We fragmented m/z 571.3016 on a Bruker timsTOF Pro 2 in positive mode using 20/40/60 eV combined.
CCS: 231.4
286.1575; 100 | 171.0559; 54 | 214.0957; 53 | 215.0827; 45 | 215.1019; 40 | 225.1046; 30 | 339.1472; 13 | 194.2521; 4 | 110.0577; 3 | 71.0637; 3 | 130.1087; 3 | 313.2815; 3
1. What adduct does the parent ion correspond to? [2M+H]+
2. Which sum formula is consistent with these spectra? C16H19N3O2
3. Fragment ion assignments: 215.0827 C12H11N2O2+, 214.0957 C12H12N3O+, 171.0559 C10H7N2O+
4. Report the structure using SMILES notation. CC1(C)COCCN1C(=O)c1cccc(-n2cccn2)c1
5. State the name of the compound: 3,3-dimethyl-4-[3-(1H-pyrazol-1-yl)benzoyl]morpholine
